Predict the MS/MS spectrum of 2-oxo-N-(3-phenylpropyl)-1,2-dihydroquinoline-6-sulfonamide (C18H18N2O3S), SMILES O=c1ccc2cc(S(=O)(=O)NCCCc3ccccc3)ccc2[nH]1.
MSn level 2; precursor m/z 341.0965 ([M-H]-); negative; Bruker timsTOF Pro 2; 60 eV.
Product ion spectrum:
89.027 | 2.5,
114.035 | 27.8 C8H4N-,
115.043 | 3.4 C8H5N-,
142.030 | 17.9 C9H4NO-,
143.038 | 100.0 C9H5NO-,
159.034 | 8.2
CCS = 177.9
